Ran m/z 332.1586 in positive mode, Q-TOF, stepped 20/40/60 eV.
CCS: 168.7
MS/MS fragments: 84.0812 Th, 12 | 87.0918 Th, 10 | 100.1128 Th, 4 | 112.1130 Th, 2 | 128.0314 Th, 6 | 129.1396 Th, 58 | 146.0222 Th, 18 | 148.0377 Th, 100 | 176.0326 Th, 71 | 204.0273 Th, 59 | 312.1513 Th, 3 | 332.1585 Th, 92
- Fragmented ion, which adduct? [M+H]+
- Give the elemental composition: C15H20F3N3O2
- DBE: 6
- What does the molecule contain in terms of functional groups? amide; tertiary amine; pyridine; pyrrolidine; trifluoromethyl
- SMILES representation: CC1CN(C(=O)Cn2cc(C(F)(F)F)ccc2=O)CC1N(C)C
